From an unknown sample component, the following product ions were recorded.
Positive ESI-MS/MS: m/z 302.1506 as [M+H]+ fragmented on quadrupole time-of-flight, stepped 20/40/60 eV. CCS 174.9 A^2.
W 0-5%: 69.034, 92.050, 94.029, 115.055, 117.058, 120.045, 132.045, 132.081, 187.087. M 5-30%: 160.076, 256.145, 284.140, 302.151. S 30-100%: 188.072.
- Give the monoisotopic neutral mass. 301.1426
- Can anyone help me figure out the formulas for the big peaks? 284.140 C16H18N3O2+; 256.145 C15H18N3O+; 188.072 C11H10NO2+; 160.076 C10H10NO+; 117.058 C8H7N+
- Which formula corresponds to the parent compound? C16H19N3O3
- Rings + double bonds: 9
- What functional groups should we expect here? amide, lactam, benzene ring
- Putative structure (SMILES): O=C(NC1CCCNC1=O)c1cccc(NC(=O)C2CC2)c1
- Name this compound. 3-cyclopropaneamido-N-(2-oxopiperidin-3-yl)benzamide
